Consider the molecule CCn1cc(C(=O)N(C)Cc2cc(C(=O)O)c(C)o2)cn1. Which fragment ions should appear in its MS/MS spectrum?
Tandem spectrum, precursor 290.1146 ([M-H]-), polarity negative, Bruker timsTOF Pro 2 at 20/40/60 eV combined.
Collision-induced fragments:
strong (>30%): 192.0780 164.0468 149.0233 [C8H5O3-]
medium (5-30%): 290.1162 [C14H16N3O4-] 246.1246 [C13H16N3O2-] 177.0538 148.0151 95.0622 [C5H7N2-]
CCS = 172.9
